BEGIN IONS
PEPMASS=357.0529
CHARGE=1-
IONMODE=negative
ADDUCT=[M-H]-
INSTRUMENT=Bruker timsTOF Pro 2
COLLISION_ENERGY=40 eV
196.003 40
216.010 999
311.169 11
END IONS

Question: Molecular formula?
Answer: C15H13F3N2O3S
Question: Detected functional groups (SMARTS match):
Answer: carboxylic acid, amide, pyridine, pyrrolidine, thiophene, trifluoromethyl
Question: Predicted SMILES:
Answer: Cc1c(C(=O)N2CCC(C(=O)O)C2)sc2nc(C(F)(F)F)ccc12
Question: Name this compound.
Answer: 1-[3-methyl-6-(trifluoromethyl)thieno[2,3-b]pyridine-2-carbonyl]pyrrolidine-3-carboxylic acid
